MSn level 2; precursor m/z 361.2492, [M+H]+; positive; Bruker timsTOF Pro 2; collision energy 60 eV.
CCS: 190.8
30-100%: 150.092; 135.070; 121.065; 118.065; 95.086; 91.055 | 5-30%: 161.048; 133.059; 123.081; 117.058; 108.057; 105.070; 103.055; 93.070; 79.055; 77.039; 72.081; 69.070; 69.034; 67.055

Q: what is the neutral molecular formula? C21H32N2O3. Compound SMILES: c1(OC)ccccc1C(CNC(=O)C1CCOC1C(C)C)N1CCCC1.
